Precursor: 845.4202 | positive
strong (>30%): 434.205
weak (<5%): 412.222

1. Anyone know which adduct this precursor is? [2M+Na]+
2. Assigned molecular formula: C23H29N3O4
3. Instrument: Bruker timsTOF Pro 2
4. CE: stepped 20/40/60 eV
5. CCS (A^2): 285.1
